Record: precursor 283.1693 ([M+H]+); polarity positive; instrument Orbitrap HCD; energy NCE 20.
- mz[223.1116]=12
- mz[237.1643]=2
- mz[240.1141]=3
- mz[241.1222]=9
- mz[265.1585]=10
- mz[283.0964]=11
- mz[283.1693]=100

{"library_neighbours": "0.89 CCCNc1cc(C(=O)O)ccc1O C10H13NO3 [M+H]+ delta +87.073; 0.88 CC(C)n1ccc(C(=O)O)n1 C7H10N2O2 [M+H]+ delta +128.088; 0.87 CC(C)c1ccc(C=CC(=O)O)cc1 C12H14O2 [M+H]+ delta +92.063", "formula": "C19H22O2", "fragments": "265.1585 C19H21O+, 241.1222 C16H17O2+, 240.1141 C16H16O2+, 223.1116 C16H15O+", "neutral_losses": "H2O (water) to 265.1585; C3H6 (propene) to 241.1222", "np_class": "Terpenoids / Diterpenoids / Abietane diterpenoids", "smiles": "CC(C)C1=Cc2ccc3c(c2C(=O)C1=O)CCCC3(C)C", "name": "Miltirone", "main_genus": "Salvia"}
